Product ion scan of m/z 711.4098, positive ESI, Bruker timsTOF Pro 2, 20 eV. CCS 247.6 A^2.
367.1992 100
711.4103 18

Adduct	[2M+Na]+
Formula	C20H28N2O3
